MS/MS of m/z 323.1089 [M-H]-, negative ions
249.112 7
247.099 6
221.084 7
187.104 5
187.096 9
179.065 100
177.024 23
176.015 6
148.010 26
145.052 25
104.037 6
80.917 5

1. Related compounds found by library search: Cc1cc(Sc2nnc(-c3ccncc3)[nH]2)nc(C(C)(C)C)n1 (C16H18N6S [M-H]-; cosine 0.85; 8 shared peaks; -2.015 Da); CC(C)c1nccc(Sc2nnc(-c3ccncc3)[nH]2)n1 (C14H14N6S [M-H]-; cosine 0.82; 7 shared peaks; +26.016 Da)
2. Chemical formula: C16H16N6S
3. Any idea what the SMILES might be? c1cc(-c2nnc(Sc3ncnc4c3CCCCC4)[nH]2)ccn1
4. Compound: 4-(5-{5H,6H,7H,8H,9H-cyclohepta[d]pyrimidin-4-ylsulfanyl}-4H-1,2,4-triazol-3-yl)pyridine
5. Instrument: Bruker timsTOF Pro 2
6. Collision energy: 60 eV
7. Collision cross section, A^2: 174.9
